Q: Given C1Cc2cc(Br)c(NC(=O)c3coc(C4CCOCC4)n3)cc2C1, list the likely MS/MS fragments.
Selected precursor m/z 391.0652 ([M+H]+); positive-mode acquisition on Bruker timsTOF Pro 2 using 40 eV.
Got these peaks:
Mid (5-30%): 94.066 [C6H8N+], 96.081 [C6H10N+], 106.066 [C7H8N+], 122.061 [C7H8NO+], 124.077 [C7H10NO+], 134.061 [C8H8NO+], 150.056 [C8H8NO2+], 152.072 [C8H10NO2+], 162.056 [C9H8NO2+], 198.077, 373.056 [C18H18BrN2O2+] | High (above 30% of base peak): 180.066 [C9H10NO3+]
